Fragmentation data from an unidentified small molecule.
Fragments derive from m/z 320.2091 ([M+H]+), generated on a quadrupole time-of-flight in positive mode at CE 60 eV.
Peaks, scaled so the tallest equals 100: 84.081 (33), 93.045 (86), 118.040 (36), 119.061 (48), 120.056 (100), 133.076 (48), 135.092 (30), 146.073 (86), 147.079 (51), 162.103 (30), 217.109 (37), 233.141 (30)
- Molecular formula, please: C16H25N5O2
- Structure, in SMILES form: CC1(C)CN(c2ccc(C(=O)NCC)nn2)CC(=O)N1C(C)C
- Molecule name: 6-[3,3-dimethyl-5-oxo-4-(propan-2-yl)piperazin-1-yl]-N-ethylpyridazine-3-carboxamide
